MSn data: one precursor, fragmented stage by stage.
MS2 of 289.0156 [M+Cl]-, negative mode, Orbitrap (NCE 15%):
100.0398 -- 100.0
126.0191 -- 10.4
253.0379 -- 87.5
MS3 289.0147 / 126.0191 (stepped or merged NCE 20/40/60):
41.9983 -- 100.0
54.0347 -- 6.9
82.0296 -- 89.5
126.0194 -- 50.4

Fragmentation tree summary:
C11H11Cl2N2O3-, minus C6H7Cl2N gives C5H4NO3-
{"formula": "C11H11ClN2O3", "smiles": "O=C(Nc1ccc(Cl)cc1)NC1(C(=O)O)CC1"}
